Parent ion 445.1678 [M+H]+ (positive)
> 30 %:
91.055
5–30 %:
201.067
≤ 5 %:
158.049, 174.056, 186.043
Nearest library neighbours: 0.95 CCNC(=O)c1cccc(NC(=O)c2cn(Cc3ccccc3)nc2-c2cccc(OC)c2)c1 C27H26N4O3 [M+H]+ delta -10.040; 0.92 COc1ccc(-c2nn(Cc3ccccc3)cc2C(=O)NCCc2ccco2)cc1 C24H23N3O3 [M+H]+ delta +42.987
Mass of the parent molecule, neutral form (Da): 444.1598
What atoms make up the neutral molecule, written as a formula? C25H21FN4O3
Loss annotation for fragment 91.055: C18H15FN4O3
Diagnostic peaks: 91.055 = benzyl/tropylium
SMILES: COc1cccc(-c2nn(Cc3ccccc3)cc2C(=O)Nc2ccc(F)c(C(N)=O)c2)c1
Identify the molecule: 1-benzyl-N-(3-carbamoyl-4-fluorophenyl)-3-(3-methoxyphenyl)-1H-pyrazole-4-carboxamide
Instrument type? Bruker timsTOF Pro 2
Energy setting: 60 eV
Collision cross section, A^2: 199.6
